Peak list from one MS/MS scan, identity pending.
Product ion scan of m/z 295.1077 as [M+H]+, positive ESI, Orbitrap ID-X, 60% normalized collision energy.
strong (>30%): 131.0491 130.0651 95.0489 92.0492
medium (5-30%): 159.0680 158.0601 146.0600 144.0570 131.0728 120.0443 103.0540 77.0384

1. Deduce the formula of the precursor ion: C17H15N2O3+
2. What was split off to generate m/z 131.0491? C8H8N2O2
3. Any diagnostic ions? 77.0384 = phenyl
4. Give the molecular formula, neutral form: C17H14N2O3
5. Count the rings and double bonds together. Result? 12
6. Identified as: PHCCC
7. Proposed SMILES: O=C(Nc1ccccc1)C12CC1C(=NO)c1ccccc1O2
